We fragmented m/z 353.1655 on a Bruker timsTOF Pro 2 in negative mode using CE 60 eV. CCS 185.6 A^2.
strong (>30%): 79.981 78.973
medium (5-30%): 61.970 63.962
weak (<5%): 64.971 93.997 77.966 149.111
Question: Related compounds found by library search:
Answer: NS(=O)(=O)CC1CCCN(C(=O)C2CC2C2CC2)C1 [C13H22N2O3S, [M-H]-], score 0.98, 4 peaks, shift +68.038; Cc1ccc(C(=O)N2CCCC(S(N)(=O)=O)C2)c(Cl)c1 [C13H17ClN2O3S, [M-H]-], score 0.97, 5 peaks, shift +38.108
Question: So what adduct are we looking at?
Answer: [M-H]-
Question: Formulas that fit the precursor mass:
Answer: C16H26N4O3S (+0.6 ppm), C18H27ClN2O3 (+5.0 ppm), C11H24F2N8OS (-9.6 ppm); 50 CHNOPSFCl formulas within 10 ppm
Question: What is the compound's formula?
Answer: C16H26N4O3S
Question: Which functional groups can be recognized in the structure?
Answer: amide, sulfonamide, piperidine, pyrazole
Question: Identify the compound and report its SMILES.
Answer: Cn1nc(C2CCCC2)cc1C(=O)N1CCCC(CS(N)(=O)=O)C1
Question: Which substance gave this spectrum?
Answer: [1-(3-cyclopentyl-1-methyl-1H-pyrazole-5-carbonyl)piperidin-3-yl]methanesulfonamide
